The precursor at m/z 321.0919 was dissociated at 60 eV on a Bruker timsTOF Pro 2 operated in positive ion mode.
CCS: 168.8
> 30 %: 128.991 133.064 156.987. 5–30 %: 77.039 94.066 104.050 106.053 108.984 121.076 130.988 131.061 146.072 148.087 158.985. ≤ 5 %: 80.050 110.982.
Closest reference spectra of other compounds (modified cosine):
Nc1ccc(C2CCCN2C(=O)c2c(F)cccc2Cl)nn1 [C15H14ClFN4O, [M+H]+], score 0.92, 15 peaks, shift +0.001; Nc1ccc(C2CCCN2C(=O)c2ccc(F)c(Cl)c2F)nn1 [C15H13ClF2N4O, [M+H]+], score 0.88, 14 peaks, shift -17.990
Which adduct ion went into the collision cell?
[M+H]+
Which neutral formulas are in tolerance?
C15H14ClFN4O (+1.9 ppm), C13H13FN6OS (-2.9 ppm), C17H14F2O4 (-4.3 ppm), C10H14ClF5N4 (+6.0 ppm); 79 CHNOPSFCl formulas within 10 ppm
Which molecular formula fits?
C15H14ClFN4O
Precursor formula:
C15H15ClFN4O+
Structural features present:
amide; benzene ring; pyrrolidine; aryl fluoride; aryl chloride
Deduced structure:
c1(F)ccc(C(=O)N2CCCC2c2ccc(N)nn2)c(Cl)c1
